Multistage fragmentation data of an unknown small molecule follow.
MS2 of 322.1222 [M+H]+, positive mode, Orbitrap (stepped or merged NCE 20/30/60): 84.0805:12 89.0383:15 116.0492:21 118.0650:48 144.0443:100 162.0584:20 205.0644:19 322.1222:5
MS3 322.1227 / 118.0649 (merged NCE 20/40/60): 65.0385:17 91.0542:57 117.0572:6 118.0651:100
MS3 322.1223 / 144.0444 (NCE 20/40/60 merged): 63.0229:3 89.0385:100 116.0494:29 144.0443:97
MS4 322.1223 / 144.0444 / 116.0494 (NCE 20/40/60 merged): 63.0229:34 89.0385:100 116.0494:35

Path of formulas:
C15H20N3O3S+, minus C7H12N2O3S gives C8H8N+
C15H20N3O3S+, minus C6H14N2O2S gives C9H6NO+, minus CO gives C8H6N+
Elemental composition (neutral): C15H19N3O3S
Which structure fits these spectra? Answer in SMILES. CS(=O)(=O)N1CCCC(NC(=O)c2cc3ccccc3[nH]2)C1
Common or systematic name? N-(1-methanesulfonylpiperidin-3-yl)-1H-indole-2-carboxamide
